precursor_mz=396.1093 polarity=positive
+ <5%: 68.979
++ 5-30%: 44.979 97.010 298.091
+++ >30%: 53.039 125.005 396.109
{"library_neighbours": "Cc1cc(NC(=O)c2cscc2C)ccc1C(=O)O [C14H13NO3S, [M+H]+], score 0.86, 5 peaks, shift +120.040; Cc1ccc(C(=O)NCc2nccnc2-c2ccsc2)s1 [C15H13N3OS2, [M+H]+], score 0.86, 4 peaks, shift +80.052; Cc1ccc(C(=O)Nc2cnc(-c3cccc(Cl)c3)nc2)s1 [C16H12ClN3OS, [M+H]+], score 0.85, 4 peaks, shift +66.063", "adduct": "[M+H]+", "neutral_mass": "395.1028", "candidate_formulas": "C9H20F3N7O3S2 (-0.2 ppm), C17H16F3N5OS (-1.9 ppm), C17H14ClN9O (+2.6 ppm); 84 CHNOPSFCl formulas within 5 ppm", "formula": "C17H16F3N5OS", "fragments": "125.005 C6H5OS+, 97.010 C5H5S+, 53.039 C4H5+", "groups": "amide, pyridine, piperazine, thiophene, trifluoromethyl", "name": "1-(5-METHYLTHIOPHENE-2-CARBONYL)-4-[6-(TRIFLUOROMETHYL)-[1,2,4]TRIAZOLO[4,3-A]PYRIDIN-3-YL]PIPERAZINE", "smiles": "s1c(C)ccc1C(=O)N1CCN(c2nnc3ccc(C(F)(F)F)cn23)CC1", "instrument": "Orbitrap ID-X, MSn scans merged into one pseudo-MS2", "collision_energy": "merged NCE 20/30/40/60"}
